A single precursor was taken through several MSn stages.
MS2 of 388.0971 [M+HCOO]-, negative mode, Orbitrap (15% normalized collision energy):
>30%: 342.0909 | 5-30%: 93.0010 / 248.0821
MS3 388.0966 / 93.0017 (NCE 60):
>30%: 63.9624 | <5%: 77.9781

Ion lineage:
C18H18N3O5S-, minus C16H13N3O3 gives C2H5O2S-
FORMULA	C17H17N3O3S
SMILES	CS(=O)(=O)CC(=O)NCc1ccc(-n2cnc3ccccc32)cc1
